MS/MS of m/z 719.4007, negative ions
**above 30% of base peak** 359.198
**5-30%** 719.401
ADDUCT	[2M-H]-
FORMULA	C20H28N2O4
INSTRUMENT	Bruker timsTOF Pro 2
COLLISION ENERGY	20 eV
CCS	263.8
